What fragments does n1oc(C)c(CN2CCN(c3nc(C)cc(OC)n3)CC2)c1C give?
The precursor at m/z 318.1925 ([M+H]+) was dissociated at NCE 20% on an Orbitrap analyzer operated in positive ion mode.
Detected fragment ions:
- abundant: 318.192 [C16H24N5O2+] 209.140 [C10H17N4O+] 207.124 [C10H15N4O+] 110.060 [C6H8NO+]
- less abundant: 166.097 [C8H12N3O+] 68.049 [C4H6N+]
- low abundance: 275.150 [C14H19N4O2+]
